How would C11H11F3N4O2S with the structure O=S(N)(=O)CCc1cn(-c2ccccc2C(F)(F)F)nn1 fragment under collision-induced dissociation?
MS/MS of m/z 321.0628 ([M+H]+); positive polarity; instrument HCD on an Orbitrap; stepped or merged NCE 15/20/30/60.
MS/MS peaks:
strong (>30%): 145.0260 [C7H4F3+] 321.0629 [C11H12F3N4O2S+] 304.0364 [C11H9F3N3O2S+] 172.0370
medium (5-30%): 143.0730 172.0554 210.0526 183.0418
